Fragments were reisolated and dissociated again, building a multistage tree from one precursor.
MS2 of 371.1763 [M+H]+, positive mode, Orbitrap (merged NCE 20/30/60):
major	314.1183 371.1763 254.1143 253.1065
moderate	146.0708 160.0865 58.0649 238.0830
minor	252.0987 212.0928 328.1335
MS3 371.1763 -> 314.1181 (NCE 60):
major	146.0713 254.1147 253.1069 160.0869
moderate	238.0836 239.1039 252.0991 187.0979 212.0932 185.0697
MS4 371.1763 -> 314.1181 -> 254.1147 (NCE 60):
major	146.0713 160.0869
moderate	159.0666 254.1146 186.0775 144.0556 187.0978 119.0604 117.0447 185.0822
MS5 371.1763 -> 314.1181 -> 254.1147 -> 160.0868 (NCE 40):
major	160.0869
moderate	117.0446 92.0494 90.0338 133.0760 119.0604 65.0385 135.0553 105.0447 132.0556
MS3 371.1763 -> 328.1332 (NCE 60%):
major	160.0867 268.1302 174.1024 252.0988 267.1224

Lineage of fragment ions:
C17H23N8S+ -(C3H7N)-> C14H16N7S+ -(C2H4S)-> C12H12N7+ -(C3H2N4)-> C9H10N3+
C17H23N8S+ -(C2H5N)-> C15H18N7S+
1. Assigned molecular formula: C17H22N8S
2. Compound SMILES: CCSc1nc2ncc(-c3ccnc(N4CCN(C)CC4)n3)c(C)n2n1
